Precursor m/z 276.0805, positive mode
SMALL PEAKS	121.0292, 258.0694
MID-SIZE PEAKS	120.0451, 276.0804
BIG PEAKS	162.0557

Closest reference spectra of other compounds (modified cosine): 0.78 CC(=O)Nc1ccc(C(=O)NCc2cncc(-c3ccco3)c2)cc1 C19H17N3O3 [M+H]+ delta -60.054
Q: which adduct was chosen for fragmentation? [M+H]+
Formula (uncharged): C13H13N3O2S
Fragment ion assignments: 162.0557 C9H8NO2+, 120.0451 C7H6NO+
Elucidated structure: CC(=O)Nc1ccc(C(=O)Nc2ncc(C)s2)cc1
MS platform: Bruker timsTOF Pro 2
Energy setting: 20 eV
CCS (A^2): 165.1
